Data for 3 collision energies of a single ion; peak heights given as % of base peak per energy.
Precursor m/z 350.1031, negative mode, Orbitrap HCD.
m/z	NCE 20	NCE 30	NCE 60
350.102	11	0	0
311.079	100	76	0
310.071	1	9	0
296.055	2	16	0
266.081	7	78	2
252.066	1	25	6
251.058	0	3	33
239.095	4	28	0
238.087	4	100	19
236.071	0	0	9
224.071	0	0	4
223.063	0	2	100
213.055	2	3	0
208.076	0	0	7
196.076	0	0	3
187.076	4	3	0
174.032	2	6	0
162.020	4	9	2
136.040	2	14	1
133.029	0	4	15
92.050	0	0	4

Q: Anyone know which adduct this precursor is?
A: [M-H]-
Q: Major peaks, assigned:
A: 311.079 C17H13NO5-, 296.055 C16H10NO5-, 266.081 C16H12NO3-, 252.066 C15H10NO3-, 251.058 C15H9NO3-, 239.095 C15H13NO2-, 238.087 C15H12NO2-, 136.040 C7H6NO2-
Q: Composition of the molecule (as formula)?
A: C20H17NO5
Q: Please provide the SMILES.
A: C#CCOc1ccc(C=CC(=O)Nc2ccccc2C(=O)O)cc1OC
